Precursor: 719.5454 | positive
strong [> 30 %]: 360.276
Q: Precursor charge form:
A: [2M+H]+
Q: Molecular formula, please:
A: C20H33N5O
Q: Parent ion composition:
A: C40H67N10O2+
Q: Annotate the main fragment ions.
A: 360.276 C20H34N5O+
Q: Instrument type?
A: Bruker timsTOF Pro 2
Q: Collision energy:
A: 20 eV
Q: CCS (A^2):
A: 279.5
